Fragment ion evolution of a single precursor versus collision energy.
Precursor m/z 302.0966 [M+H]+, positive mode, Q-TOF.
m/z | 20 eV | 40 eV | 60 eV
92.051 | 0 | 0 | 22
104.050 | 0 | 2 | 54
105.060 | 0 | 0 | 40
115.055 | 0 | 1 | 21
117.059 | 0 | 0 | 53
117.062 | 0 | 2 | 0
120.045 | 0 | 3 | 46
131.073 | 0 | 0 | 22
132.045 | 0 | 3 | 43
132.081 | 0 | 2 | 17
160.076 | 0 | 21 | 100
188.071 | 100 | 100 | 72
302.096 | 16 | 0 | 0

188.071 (C11H10NO2+) rules the low-energy spectrum, and 160.076 (C10H10NO+) rules the high-energy one.
formula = C15H15N3O2S
smiles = Cc1cnc(NC(=O)c2ccc(N3CCCC3=O)cc2)s1
name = N-(5-methyl-1,3-thiazol-2-yl)-4-(2-oxopyrrolidin-1-yl)benzamide
